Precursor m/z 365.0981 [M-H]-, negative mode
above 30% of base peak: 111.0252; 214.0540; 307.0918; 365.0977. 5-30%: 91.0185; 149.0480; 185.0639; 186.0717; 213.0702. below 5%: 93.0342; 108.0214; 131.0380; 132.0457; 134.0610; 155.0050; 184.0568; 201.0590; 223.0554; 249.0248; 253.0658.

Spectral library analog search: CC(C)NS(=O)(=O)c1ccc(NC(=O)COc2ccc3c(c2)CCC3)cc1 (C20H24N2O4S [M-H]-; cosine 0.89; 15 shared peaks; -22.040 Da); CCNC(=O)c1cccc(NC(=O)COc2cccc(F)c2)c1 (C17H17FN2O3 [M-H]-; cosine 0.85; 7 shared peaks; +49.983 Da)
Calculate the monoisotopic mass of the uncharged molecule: 366.1050
Composition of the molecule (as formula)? C17H19FN2O4S
Key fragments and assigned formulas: 307.0918 C15H16FN2O2S-; 213.0702 C9H13N2O2S-; 149.0480 C8H7NO2-; 132.0457 C8H6NO-; 111.0252 C6H4FO-; 93.0342 C6H5O-; 91.0185 C6H3O-
Canonical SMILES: N(C(=O)COc1cccc(F)c1)c1ccc(S(=O)(=O)NC(C)C)cc1
Name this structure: 2-(3-fluorophenoxy)-N-{4-[(propan-2-yl)sulfamoyl]phenyl}acetamide
Instrument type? Bruker timsTOF Pro 2
CE: 20/40/60 eV combined
Collision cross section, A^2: 189.6
